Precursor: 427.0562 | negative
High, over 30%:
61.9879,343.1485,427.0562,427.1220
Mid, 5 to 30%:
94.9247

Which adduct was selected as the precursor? [M+Cl]-. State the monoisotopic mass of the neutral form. 392.0864. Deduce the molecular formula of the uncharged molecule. C18H20N2O4S2. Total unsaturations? 10. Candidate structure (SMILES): CS(=O)(=O)c1csc(C(=O)N2CCC(NC(=O)c3ccccc3)CC2)c1. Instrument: Orbitrap ID-X. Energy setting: 15% (normalized).
